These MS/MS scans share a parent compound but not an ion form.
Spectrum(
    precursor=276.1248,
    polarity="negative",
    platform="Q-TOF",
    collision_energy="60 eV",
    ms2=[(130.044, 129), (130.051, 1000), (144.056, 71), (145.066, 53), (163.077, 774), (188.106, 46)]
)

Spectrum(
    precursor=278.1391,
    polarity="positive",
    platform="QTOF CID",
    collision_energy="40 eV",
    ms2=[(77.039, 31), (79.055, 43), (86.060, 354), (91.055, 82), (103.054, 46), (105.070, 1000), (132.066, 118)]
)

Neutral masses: 277.1321 from 276.1248 as [M-H]-; 277.1318 from 278.1391 as [M+H]+.
{"formula": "C15H19NO4", "fragments": "from the [M+H]+ precursor, 132.066 C5H10NO3+, 105.070 C8H9+, 103.054 C8H7+, 91.055 C7H7+, 86.060 C4H8NO+", "smiles": "CC(CC(=O)N1CCOCC1C(=O)O)c1ccccc1", "name": "4-(3-phenylbutanoyl)morpholine-3-carboxylic acid"}
